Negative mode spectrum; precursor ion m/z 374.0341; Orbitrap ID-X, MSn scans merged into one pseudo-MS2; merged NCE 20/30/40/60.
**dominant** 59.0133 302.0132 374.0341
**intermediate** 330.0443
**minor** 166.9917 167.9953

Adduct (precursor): [M-H]-. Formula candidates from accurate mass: C17H13NO7S (+0.3 ppm), C9H14F5NO7S (+0.7 ppm), C18H12ClF2N3S (+1.4 ppm), C10H8ClF2N9O3 (+1.9 ppm), C19H15Cl2NO3 (-4.1 ppm); 78 CHNOPSFCl formulas within 5 ppm. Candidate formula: C19H15Cl2NO3. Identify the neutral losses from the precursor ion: CO2 (carbon dioxide) to 330.0443. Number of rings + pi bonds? 12. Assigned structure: O=C(O)CCCc1nc(-c2ccc(Cl)c(Cl)c2)c(-c2ccccc2)o1.
